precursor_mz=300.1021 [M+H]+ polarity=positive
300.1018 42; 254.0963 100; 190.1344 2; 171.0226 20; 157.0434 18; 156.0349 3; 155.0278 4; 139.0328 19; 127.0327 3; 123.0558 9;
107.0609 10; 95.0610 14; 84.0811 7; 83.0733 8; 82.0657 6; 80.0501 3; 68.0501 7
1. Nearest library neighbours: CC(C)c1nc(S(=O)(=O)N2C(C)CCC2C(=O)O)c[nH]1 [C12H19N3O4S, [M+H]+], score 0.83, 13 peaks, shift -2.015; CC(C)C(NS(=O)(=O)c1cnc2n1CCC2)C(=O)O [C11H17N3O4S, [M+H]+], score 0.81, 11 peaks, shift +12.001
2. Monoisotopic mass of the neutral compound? 299.0940
3. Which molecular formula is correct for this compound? C12H17N3O4S
4. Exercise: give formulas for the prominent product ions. 254.0963 C11H16N3O2S+, 171.0226 C6H7N2O2S+, 107.0609 C6H7N2+, 95.0610 C5H7N2+, 83.0733 C5H9N+
5. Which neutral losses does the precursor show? CH2O2 (formic acid (or H2O + CO)) to 254.0963
6. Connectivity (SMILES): O=S(=O)(c1cnc2n1CCC2)N1CCCCC1C(=O)O
7. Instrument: Bruker timsTOF Pro 2
8. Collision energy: 20/40/60 eV combined
9. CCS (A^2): 164.9
